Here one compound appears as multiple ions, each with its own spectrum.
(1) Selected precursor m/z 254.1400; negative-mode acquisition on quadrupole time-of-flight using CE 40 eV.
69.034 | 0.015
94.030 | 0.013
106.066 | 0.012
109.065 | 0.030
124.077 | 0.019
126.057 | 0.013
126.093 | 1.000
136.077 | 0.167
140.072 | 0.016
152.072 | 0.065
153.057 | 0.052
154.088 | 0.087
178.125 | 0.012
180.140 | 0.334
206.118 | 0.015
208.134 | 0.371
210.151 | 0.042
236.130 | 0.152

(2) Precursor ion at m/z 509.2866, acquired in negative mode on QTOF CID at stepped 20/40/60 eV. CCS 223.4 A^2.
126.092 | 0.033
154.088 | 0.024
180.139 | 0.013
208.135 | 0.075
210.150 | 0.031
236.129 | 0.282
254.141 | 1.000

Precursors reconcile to 255.1473 from 254.1400 as [M-H]-; 255.1469 from 509.2866 as [2M-H]-.
formula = C13H21NO4
fragments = from the [2M-H]- precursor, 254.141 C13H20NO4-, 236.129 C13H18NO3-, 210.150 C12H20NO2-, 208.135 C12H18NO2-, 126.092 C7H12NO-
smiles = O=C(O)C1CCCC(C(=O)NCC2(CO)CC2)C1
